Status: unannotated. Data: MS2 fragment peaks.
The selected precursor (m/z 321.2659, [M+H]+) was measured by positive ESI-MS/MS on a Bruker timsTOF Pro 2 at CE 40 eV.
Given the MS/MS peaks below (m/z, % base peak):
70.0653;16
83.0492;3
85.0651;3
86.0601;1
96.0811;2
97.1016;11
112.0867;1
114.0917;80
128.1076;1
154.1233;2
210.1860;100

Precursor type [M+H]+; M(neutral) = 321.2659 - 1.0073 = 320.2586 Da.
Neutral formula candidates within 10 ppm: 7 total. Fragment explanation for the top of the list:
C15H33FN4O2 -0.4 ppm, 51%
C18H32N4O +3.2 ppm, 100%
C11H29FN10 +8.0 ppm, 100%
Although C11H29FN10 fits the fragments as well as C18H32N4O does, the formula is C18H32N4O (+3.2 ppm, RDBE 5).
Which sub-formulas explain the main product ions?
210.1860 C13H24NO+, loss of C5H9N3
114.0917 C6H12NO+, loss of C12H21N3
97.1016 C7H13+, loss of C11H20N4O
70.0653 C4H8N+, loss of C14H25N3O
Explained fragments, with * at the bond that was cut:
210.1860 *CN(CC1CCCO1)C1CCC(C)CC1
114.0917 *CN(*)CC1CCCO1
97.1016 *C1CCC(C)CC1
We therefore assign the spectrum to O1CCCC1CN(Cc1nnc(CC)n1C)C1CCC(C)CC1, a compound of formula C18H32N4O.
